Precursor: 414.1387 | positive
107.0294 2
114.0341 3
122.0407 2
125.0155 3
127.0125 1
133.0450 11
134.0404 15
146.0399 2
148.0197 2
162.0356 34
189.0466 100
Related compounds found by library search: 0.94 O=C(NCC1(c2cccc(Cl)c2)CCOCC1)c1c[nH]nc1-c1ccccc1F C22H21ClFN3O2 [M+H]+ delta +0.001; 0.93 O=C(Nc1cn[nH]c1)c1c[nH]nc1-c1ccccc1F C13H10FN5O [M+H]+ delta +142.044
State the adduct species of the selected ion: [M+H]+
Proposed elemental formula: C22H21ClFN3O2
Which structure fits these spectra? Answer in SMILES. O=C(NCC1(c2ccc(Cl)cc2)CCOCC1)c1c[nH]nc1-c1ccccc1F
MS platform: Bruker timsTOF Pro 2
Energy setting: 60 eV
CCS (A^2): 193.3
